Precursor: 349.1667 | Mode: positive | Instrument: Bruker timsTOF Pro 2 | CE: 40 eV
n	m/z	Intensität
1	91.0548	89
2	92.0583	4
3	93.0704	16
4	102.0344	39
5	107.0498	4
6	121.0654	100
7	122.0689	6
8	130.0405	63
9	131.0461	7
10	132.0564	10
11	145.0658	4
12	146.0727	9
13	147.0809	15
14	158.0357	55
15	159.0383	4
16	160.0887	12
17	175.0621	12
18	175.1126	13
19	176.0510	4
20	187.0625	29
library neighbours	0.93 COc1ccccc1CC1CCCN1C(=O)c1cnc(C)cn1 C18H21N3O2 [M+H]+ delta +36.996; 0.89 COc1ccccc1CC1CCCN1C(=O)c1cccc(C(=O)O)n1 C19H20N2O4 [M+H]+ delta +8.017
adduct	[M+H]+
neutral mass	348.1586
formula	C20H20N4O2
fragments	187.0625 C9H7N4O+, 158.0357 C8H4N3O+, 130.0405 C7H4N3+, 121.0654 C8H9O+, 91.0548 C7H7+
rdbe	13
smiles	COc1ccccc1C1CCCCN1C(=O)c1nnc2ccccc2n1
name	3-[2-(2-methoxyphenyl)piperidine-1-carbonyl]-1,2,4-benzotriazine
